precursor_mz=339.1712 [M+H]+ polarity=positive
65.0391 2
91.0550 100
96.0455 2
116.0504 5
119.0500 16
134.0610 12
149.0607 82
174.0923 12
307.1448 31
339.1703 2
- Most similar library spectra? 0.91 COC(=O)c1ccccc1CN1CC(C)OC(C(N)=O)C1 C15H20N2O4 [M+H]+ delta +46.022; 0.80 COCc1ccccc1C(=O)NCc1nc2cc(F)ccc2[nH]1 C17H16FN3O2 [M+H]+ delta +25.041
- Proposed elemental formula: C20H22N2O3
- PRECURSOR_FORMULA: C20H23N2O3+
- Formula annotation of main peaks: 307.1448 C19H19N2O2+, 174.0923 C11H12NO+, 149.0607 C9H9O2+, 134.0610 C8H8NO+, 119.0500 C8H7O+, 116.0504 C8H6N+, 91.0550 C7H7+
- So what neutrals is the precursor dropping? CH4O (methanol) to 307.1448
- What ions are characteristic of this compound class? 91.0550 = benzyl/tropylium
- What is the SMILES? COCc1ccccc1C(=O)NC1CC(=O)N(Cc2ccccc2)C1
- MS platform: Bruker timsTOF Pro 2
- Collision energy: stepped 20/40/60 eV
- Collision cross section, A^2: 178.5
